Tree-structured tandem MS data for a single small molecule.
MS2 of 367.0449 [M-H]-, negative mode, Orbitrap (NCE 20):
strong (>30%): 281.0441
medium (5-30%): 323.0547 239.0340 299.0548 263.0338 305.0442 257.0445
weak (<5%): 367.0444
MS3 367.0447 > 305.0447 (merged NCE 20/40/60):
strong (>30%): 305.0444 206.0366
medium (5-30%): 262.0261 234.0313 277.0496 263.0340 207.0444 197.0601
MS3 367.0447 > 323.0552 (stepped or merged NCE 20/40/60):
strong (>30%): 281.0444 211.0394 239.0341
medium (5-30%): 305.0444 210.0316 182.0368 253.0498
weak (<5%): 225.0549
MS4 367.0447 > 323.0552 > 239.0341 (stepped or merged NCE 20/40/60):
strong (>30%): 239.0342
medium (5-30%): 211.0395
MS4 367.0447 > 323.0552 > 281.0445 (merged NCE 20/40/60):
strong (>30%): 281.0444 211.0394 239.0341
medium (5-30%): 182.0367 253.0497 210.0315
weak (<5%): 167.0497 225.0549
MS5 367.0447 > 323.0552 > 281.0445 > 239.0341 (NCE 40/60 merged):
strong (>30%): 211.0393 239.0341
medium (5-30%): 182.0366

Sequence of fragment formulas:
C19H11O8- -(CH2O3)-> C18H9O5-
C19H11O8- -(CO2)-> C18H11O6- -(C4H4O2)-> C14H7O4-
C19H11O8- -(CO2)-> C18H11O6- -(C2H2O)-> C16H9O5- -(C2H2O)-> C14H7O4-
{"formula": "C19H12O8", "class": "Anthracenecarboxylic acids and derivatives", "name": "Diacerein", "smiles": "C(=O)(O)c1cc(OC(C)=O)c2c(c1)C(=O)c1cccc(OC(C)=O)c1C2=O"}
